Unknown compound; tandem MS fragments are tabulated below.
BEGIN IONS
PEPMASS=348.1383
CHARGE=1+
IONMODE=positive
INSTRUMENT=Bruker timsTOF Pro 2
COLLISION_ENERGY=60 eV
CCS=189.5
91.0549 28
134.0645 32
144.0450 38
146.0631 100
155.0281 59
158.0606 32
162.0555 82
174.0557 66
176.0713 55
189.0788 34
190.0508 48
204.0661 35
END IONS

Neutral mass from [M+H]+: 348.1383 - 1.0073 = 347.1310 Da.
71 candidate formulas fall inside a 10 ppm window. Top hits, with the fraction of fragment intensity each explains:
C17H21N3O3S +1.9 ppm, 100%
C12H22ClN7OS +4.4 ppm, 88%
C11H22N7O2PS +4.9 ppm, 100%
Fragment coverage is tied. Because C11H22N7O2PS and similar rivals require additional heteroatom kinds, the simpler C17H21N3O3S is chosen (+1.9 ppm; RDBE 9).
Product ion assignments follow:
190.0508 C10H8NO3+, loss of C7H14N2S
176.0713 C10H10NO2+, loss of C7H12N2OS
174.0557 C10H8NO2+, loss of C7H14N2OS
162.0555 C9H8NO2+, loss of C8H14N2OS
155.0281 C6H7N2OS+, loss of C11H15NO2
Interpreted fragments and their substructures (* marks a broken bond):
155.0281 *C(=O)Nc1ncc(CC)s1
Thus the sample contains N-(5-ethyl-1,3-thiazol-2-yl)-6,7-dimethoxy-1,2,3,4-tetrahydroisoquinoline-2-carboxamide (C17H21N3O3S), drawn as c1nc(NC(=O)N2CCc3cc(OC)c(OC)cc3C2)sc1CC.
